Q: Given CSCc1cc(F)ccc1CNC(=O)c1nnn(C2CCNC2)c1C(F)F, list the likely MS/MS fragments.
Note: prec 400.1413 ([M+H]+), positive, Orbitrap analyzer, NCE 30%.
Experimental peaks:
70.0650;11  82.0650;3  123.0604;42  126.0912;3  159.0728;2  169.0482;100  187.0678;9  322.1222;13
